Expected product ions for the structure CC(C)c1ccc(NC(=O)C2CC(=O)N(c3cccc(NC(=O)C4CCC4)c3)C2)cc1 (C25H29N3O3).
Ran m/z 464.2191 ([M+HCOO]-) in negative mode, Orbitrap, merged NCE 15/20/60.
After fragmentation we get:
strong (>30%): 188.107 201.102 216.102 418.213
medium (5-30%): 173.071
weak (<5%): 216.065
